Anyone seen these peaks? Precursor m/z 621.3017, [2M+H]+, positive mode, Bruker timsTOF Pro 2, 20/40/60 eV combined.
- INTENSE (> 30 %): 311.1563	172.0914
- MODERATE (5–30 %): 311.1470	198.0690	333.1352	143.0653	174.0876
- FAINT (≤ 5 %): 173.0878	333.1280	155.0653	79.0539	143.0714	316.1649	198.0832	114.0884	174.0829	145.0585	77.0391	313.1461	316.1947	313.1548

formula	C14H22N4O2S
fragments	198.0690 C8H12N3OS+, 172.0914 C7H14N3S+, 143.0653 C6H11N2S+
smiles	C(C)(C)(C)c1nnc(CNC(=O)NC2CC3CCC2O3)s1
